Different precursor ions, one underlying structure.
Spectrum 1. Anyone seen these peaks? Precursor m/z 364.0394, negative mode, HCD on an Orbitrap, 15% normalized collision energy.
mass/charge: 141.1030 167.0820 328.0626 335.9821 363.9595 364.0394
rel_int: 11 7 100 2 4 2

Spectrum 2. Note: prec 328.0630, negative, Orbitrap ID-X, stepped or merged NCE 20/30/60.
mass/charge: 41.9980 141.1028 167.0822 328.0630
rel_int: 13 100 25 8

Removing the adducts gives 329.0700 from 364.0394 as [M+Cl]-, 329.0703 from 328.0630 as [M-H]-.
formula: C14H17Cl2N3O2
fragments: from the [M+Cl]- precursor, 328.0626 C14H16Cl2N3O2-; 167.0820 C8H11N2O2-; 141.1030 C7H13N2O-
smiles: O=C(NNC(=O)C1CCCCC1)Nc1ccc(Cl)c(Cl)c1
